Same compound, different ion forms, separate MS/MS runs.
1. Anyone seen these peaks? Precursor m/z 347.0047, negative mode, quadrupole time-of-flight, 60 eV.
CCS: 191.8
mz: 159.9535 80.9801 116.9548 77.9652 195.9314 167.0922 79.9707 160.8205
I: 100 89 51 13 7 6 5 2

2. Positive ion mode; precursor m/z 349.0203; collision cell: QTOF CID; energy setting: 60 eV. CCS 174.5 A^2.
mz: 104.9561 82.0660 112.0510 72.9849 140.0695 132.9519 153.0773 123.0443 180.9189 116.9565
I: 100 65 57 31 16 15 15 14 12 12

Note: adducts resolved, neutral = 348.0120 from 347.0047 as [M-H]-, 348.0130 from 349.0203 as [M+H]+.
Q: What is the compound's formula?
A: C11H13ClN4O3S2
Q: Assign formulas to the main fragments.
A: from the [M+H]+ precursor, 180.9189 C4H2ClO2S2+; 153.0773 C6H9N4O+; 116.9565 C4H2ClS+; 112.0510 C4H6N3O+; 82.0660 C5H8N+
Q: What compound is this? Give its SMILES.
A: c1cc(Cl)sc1S(=O)(=O)N1CCC(c2nc(=O)[nH][nH]2)CC1
